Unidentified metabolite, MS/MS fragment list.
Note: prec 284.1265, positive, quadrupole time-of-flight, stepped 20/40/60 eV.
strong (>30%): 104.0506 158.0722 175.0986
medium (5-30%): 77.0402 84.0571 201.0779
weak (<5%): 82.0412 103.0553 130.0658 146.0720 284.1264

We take [M+H]+, so the intact neutral weighs 284.1265 - 1.0073 = 283.1192 Da.
Within 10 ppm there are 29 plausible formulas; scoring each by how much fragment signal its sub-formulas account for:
C10H14FN7O2 -0.3 ppm, 100%
C15H16F3NO +2.9 ppm, 100%
C13H13N7O +3.8 ppm, 100%
C17H17NO3 -5.7 ppm, 100%
C10H19F2N3O2S +9.3 ppm, 100%
C17H17NO3 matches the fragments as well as C13H13N7O; still, the formula is C13H13N7O (+3.8 ppm, RDBE 11).
Peak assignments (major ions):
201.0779 C10H9N4O+, loss of C3H5N3
175.0986 C9H11N4+, loss of C4H3N3O
158.0722 C9H8N3+, loss of C4H6N4O
84.0571 C3H6N3+, loss of C10H8N4O
77.0402 C6H5+, loss of C7H9N7O; phenyl
ID: O=C(NCc1nc(-c2ccccc2)n[nH]1)Nc1cn[nH]c1  FORMULA: C13H13N7O
